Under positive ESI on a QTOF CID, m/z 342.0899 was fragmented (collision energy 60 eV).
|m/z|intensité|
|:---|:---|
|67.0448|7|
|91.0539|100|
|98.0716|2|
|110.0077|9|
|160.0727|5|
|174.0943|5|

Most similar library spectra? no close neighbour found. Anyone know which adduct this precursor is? [M+H-CH3OH]+. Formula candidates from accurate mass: C15H17F2N3O6 (+0.8 ppm), C20H20ClNO4 (+2.0 ppm), C18H19N3O4S (-2.1 ppm), C8H20ClF4N7OS (+3.7 ppm); 115 CHNOPSFCl formulas within 10 ppm. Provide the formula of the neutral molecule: C18H19N3O4S. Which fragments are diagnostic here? 91.0539 = benzyl/tropylium. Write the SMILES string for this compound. COCCN(Cc1ccccc1)C(=O)Cn1nc(-c2cccs2)oc1=O.
